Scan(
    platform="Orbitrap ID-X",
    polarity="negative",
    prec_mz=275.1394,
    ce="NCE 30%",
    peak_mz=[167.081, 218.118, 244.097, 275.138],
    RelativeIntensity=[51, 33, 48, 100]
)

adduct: [M-H]-
formula: C15H20N2O3
fragments: 244.097 C14H14NO3-; 218.118 C13H16NO2-; 167.081 C8H11N2O2-
smiles: CNC(=O)C1CCCCN1C(=O)c1ccc(C)c(O)c1
